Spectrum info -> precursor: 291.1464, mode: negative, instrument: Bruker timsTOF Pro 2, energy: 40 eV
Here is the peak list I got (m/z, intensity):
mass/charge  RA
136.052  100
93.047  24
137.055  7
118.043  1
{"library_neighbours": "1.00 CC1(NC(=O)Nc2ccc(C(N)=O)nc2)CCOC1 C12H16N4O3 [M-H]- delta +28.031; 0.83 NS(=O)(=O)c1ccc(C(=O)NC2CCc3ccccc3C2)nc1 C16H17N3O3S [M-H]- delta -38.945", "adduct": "[M-H]-", "neutral_mass": "292.1535", "formula": "C14H20N4O3", "name": "5-{[(2,2-dimethyloxan-4-yl)carbamoyl]amino}pyridine-2-carboxamide", "smiles": "CC1(C)CC(NC(=O)Nc2ccc(C(N)=O)nc2)CCO1"}
